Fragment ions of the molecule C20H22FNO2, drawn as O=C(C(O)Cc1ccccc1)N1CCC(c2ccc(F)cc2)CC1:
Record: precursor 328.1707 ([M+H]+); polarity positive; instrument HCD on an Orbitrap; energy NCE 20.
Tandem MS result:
121.0648	5	C8H9O+
163.0917	9	C11H12F+
178.1027	10	C11H13FN+
180.1184	30	C11H15FN+
206.0976	100	C12H13FNO+
282.1654	6	C19H21FN+
310.1602	6	C20H21FNO+
328.1705	52	C20H23FNO2+
